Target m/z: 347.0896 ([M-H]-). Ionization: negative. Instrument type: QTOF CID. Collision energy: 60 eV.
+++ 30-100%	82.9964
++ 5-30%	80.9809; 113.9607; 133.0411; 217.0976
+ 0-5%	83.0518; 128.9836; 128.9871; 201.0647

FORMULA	C17H20N2O2S2
GROUPS	amide; thioether; benzene ring; thiophene
SMILES	CSc1ccsc1C(=O)Nc1cccc(NC(=O)C(C)(C)C)c1
